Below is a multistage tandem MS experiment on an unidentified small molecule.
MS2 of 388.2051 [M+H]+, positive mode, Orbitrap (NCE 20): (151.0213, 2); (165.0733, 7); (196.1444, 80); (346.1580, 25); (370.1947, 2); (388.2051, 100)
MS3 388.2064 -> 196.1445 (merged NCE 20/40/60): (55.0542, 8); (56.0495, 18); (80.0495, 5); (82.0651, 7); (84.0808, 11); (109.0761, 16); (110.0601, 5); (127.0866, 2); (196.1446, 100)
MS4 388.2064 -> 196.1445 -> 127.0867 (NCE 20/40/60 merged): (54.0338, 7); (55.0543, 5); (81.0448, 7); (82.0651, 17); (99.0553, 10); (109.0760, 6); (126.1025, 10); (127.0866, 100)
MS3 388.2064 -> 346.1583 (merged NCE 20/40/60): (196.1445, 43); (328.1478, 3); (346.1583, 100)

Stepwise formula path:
C21H30N3O2S+ -(C11H12OS)-> C10H18N3O+ -(C4H7N)-> C6H11N2O+
C21H30N3O2S+ -(C3H6)-> C18H24N3O2S+
FORMULA: C21H29N3O2S
SMILES: CC(C)Sc1ccc(CC(=O)N2CCC(c3nnc(C(C)C)o3)CC2)cc1
